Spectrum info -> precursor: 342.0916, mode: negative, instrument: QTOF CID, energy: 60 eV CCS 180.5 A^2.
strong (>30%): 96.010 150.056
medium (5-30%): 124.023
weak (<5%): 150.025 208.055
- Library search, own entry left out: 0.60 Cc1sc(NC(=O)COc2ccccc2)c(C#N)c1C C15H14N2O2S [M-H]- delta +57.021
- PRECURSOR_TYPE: [M-H]-
- Monoisotopic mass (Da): 343.0991
- Best-fit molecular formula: C17H17N3O3S
- formula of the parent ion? C17H16N3O3S-
- Key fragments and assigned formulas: 150.056 C8H8NO2-, 124.023 C6H6NS-, 96.010 C4H2NO2-
- What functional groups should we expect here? amide, imide, nitrile, thiophene
- Translate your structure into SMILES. Cc1sc(NC(=O)CN2C(=O)C3CC=CCC3C2=O)c(C#N)c1C
